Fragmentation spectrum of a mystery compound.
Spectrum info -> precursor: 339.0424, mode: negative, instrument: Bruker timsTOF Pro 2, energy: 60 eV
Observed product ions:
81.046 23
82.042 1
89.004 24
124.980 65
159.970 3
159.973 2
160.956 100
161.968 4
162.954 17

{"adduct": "[M-H]-", "formula": "C14H14Cl2N4O2", "smiles": "O=C(COc1cc(Cl)cc(Cl)c1)NCc1nncn1C1CC1", "name": "N-[(4-cyclopropyl-4H-1,2,4-triazol-3-yl)methyl]-2-(3,5-dichlorophenoxy)acetamide"}
